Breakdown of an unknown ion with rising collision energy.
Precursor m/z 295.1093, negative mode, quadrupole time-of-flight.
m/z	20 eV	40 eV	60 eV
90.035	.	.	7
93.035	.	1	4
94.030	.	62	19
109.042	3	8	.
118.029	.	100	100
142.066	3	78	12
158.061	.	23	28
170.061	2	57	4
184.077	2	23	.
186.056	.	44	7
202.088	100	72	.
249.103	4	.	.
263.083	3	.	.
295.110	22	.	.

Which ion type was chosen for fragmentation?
[M-H]-
Fragmentation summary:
202.088 C12H12NO2-, 186.056 C11H8NO2-, 184.077 C12H10NO-, 170.061 C11H8NO-, 158.061 C10H8NO-, 142.066 C10H8N-, 94.030 C5H4NO-
Neutral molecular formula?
C17H16N2O3
Structural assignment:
COc1ccccc1C(NC(=O)c1ccc[nH]1)c1ccco1
